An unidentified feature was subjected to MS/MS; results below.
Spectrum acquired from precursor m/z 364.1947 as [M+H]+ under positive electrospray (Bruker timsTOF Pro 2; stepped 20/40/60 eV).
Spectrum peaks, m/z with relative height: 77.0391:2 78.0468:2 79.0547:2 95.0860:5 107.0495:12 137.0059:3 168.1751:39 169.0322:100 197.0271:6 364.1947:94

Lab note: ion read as [M+H]+, so M = 364.1947 - 1.0073 = 363.1874 Da.
Mass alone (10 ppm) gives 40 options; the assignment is C20H29NO3S, error +1.7 ppm, RDBE 7.
Working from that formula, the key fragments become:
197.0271 C9H9O3S+, loss of C11H21N
169.0322 C8H9O2S+, loss of C12H21NO
168.1751 C11H22N+, loss of C9H8O3S
107.0495 C7H7O+, loss of C13H23NO2S
95.0860 C7H11+, loss of C13H19NO3S
Fragment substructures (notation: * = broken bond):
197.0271 *C(=O)Cc1ccccc1S(C)(=O)=O
169.0322 *Cc1ccccc1S(C)(=O)=O
168.1751 *N1CCC(C)C2(CCCCC2)C1
95.0860 *CC1(*)CCCCC1
Match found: C20H29NO3S / c1ccc(S(C)(=O)=O)c(CC(=O)N2CCC(C)C3(CCCCC3)C2)c1
